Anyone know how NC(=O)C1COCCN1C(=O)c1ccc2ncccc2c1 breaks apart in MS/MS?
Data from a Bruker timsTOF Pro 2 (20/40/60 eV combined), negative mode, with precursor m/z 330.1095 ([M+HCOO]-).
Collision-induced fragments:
284.1041 999
172.0397 705
128.0505 321
236.0838 95
171.0561 91
254.0910 67
155.0454 53
266.0938 27
Collision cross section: 171.9
